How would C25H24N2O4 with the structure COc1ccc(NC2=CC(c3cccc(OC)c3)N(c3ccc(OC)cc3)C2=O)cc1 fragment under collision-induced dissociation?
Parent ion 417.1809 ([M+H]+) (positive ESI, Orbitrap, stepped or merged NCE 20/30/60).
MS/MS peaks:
MAJOR: 223.0995,251.0945,266.1178,294.1127,417.1806. MODERATE: 121.0646,134.0599,148.0755,220.0760,235.0994,236.0708,242.1178.
